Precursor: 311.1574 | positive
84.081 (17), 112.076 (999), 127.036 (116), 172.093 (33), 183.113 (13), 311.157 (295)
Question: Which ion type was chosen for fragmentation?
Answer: [M+H]+
Question: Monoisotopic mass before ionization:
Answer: 310.1493
Question: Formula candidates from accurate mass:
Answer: C17H24FO2P (+1.1 ppm), C16H20F2N2O2 (+2.7 ppm), C15H25ClF2O2 (-3.2 ppm), C9H23N6O4P (-5.5 ppm), C13H27ClN2O2S (+6.3 ppm); 27 CHNOPSFCl formulas within 10 ppm
Question: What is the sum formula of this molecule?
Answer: C16H20F2N2O2
Question: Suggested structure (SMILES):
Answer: C1(C(=O)N(CC)Cc2ccc(F)cc2F)CCCC(=O)N1C
Question: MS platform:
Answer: Bruker timsTOF Pro 2
Question: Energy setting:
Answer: 20 eV
Question: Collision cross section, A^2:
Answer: 169.4
